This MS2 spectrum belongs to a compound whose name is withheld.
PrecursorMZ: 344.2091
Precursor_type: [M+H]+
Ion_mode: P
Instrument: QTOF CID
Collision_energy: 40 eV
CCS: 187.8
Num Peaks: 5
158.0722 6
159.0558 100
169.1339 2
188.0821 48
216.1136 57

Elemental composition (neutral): C18H25N5O2. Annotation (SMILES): O=C(NCCCN1CCC(C(N)=O)CC1)c1cn2ccc(C)cc2n1.
